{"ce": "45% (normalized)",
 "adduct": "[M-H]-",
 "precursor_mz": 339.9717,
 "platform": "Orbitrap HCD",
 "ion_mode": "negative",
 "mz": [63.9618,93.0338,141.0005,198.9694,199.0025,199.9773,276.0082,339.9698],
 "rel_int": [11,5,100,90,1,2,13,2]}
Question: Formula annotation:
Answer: C13H9Cl2N3O2S
Question: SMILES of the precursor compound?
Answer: O=S(=O)(Nc1nc2cc(Cl)c(Cl)cc2[nH]1)c1ccccc1
